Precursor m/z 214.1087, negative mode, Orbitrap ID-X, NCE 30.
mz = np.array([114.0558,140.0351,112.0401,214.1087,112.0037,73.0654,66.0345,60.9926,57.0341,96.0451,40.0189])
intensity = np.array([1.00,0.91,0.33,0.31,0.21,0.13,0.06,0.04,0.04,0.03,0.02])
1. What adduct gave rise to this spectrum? [M-H]-
2. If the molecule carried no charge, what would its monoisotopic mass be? 215.1158
3. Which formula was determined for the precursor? C10H16NO4-
4. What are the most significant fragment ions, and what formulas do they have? 140.0351 C6H6NO3-; 114.0558 C5H8NO2-; 112.0401 C5H6NO2-
5. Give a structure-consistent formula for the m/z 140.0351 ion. C6H6NO3-
6. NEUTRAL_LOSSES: C5H8O2 (C5H8O2 (Boc group as isobutene + CO2)) to 114.0558
7. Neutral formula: C10H17NO4
8. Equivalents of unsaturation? 3
9. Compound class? Carboxylic acids and derivatives / Amino acids, peptides, and analogues
10. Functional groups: carboxylic acid; carbamate; pyrrolidine
11. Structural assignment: CC(C)(C)OC(=O)N1CCCC1C(=O)O
12. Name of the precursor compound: N-Boc-D-proline
